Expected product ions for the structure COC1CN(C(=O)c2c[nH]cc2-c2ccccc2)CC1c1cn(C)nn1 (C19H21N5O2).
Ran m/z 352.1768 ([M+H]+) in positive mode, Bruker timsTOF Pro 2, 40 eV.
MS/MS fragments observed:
[80.0497,7%]
[82.0650,12%]
[92.0494,5%]
[94.0652,21%]
[96.0808,9%]
[108.0685,43%]
[109.0400,4%]
[111.0682,8%]
[115.0543,10%]
[123.0924,8%]
[126.0916,27%]
[142.0656,18%]
[151.0981,6%]
[165.1025,4%]
[170.0606,100%]
[183.1246,93%]
